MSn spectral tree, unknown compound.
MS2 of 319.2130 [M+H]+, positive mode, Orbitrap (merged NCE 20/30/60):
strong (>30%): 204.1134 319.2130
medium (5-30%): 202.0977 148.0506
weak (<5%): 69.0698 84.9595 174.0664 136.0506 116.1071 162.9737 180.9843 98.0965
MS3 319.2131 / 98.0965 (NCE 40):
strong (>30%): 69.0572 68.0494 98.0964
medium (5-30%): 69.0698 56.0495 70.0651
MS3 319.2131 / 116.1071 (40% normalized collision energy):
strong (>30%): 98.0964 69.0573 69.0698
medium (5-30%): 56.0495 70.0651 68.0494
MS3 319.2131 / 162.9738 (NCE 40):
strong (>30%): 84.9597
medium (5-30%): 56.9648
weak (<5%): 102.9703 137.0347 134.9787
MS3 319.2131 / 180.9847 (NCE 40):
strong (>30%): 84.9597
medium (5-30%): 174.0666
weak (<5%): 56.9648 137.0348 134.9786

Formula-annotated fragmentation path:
C17H27N4O2+, minus C11H15N3O2 gives C6H12N+
C17H27N4O2+, minus C11H13N3O gives C6H14NO+
1. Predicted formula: C17H26N4O2
2. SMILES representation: N(C(=O)N1CCC(O)(CC)C1)c1ccc(N2CCCCC2)nc1
